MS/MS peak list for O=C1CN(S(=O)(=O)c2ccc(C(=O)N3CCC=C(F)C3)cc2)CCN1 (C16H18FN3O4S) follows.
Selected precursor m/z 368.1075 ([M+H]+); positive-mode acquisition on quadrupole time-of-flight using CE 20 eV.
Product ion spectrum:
abundant, 30-100%: m/z 267.0444 340.1135 368.1082
less abundant, 5-30%: m/z 285.0553
low abundance, 0-5%: m/z 176.0886 239.0491 270.0595 311.0868
